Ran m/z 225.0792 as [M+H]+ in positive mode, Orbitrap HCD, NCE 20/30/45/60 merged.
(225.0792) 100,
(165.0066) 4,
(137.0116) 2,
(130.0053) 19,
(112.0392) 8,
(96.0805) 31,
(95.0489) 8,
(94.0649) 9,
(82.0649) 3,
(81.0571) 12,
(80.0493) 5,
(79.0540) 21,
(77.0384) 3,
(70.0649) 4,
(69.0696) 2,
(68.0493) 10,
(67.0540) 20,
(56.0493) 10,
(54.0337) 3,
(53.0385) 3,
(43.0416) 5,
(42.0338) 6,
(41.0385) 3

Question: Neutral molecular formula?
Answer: C11H13ClN2O
Question: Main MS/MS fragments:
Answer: 96.0805 C6H10N+, 79.0540 C6H7+, 67.0540 C5H7+
Question: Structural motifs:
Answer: secondary amine, pyridine, piperidine, pyrrolidine, aryl chloride
Question: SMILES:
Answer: Clc1ccc(OCC2CC3CC3N2)cn1
Question: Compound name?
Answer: Ropanicant
